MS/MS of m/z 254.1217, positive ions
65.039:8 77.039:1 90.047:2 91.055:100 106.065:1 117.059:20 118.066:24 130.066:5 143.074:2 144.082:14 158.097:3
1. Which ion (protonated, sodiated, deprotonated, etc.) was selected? [M+H-CH3OH]+
2. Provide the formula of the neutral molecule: C14H23NO3S
3. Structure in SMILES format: CC(CC)(CNc1ccccc1CS(C)(=O)=O)OC
4. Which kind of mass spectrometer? Bruker timsTOF Pro 2
5. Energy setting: 60 eV
6. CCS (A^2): 156.3
